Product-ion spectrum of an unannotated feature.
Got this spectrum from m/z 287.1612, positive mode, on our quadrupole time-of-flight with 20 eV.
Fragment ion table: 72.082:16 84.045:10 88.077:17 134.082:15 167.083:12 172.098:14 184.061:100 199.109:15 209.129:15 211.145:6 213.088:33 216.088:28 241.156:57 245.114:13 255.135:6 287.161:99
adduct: [M+H]+
formula: C13H22N2O5
smiles: OC(=O)C(CCOC)NC(=O)C1CC(=O)N(C(C)C)C1
